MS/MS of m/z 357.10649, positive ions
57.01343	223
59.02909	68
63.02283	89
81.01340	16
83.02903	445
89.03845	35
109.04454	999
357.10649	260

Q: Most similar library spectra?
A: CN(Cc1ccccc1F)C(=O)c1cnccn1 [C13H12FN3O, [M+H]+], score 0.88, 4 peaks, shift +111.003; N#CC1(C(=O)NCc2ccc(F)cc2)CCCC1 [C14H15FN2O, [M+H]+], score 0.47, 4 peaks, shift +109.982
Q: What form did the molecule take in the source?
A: [M+H]+
Q: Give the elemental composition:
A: C19H17FN2O2S
Q: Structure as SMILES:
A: CCOc1ccc(-n2ccnc(SCc3ccccc3F)c2=O)cc1
Q: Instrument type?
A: Orbitrap ID-X, MSn scans merged into one pseudo-MS2
Q: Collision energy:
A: merged NCE 20/30/40/60
